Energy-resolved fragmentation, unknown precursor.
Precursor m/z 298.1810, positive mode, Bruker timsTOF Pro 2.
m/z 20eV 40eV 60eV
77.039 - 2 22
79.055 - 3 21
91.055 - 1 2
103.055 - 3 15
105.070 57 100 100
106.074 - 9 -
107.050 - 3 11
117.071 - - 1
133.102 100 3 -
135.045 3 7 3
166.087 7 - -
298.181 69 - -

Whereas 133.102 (C10H13+) is the most intense fragment under gentle conditions, 105.070 (C8H9+) prevails under harsh ones.
What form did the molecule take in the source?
[M+H]+
Determine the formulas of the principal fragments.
133.102 C10H13+; 107.050 C7H7O+; 105.070 C8H9+; 103.055 C8H7+; 79.055 C6H7+; 77.039 C6H5+
Assigned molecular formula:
C19H23NO2
Structure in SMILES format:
Cc1ccc(CC(C)N(C)Cc2ccc(C(=O)O)cc2)cc1
Molecule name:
4-({methyl[1-(4-methylphenyl)propan-2-yl]amino}methyl)benzoic acid
